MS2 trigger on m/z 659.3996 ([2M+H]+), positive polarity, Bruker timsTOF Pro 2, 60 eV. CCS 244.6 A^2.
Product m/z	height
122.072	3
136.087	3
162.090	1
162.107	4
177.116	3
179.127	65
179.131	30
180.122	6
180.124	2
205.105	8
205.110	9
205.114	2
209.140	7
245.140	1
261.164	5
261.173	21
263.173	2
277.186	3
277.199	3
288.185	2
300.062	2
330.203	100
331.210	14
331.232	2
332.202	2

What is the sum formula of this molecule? C16H23N7O. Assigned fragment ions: 330.203 C16H24N7O+; 261.173 C14H21N4O+; 179.131 C9H15N4+. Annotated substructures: amide. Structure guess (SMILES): CC(C)C(C(=O)N1CCCN(c2cccnn2)CC1)n1cncn1.
